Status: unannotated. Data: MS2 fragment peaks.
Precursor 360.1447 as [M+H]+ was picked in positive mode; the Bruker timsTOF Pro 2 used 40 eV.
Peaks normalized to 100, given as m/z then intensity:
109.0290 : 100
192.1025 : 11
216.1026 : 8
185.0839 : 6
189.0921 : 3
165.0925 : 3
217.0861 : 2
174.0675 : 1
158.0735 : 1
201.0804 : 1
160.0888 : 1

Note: [M+H]+ assumed; M = 360.1447 - 1.0073 = 359.1374 Da.
formula_candidates=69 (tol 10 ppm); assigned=C19H21NO6; error=+1.5 ppm; rdbe=10
Working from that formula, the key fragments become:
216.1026 C13H14NO2+, loss of C6H8O4
192.1025 C11H14NO2+, loss of C8H8O4
189.0921 C12H13O2+, loss of C7H9NO4
185.0839 C12H11NO+, loss of C7H11O5
109.0290 C6H5O2+, loss of C13H17NO4
What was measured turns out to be Cc1occc1C(=O)N1CCc2cc(OC)c(OC)cc2C1CC(=O)O, i.e. C19H21NO6.
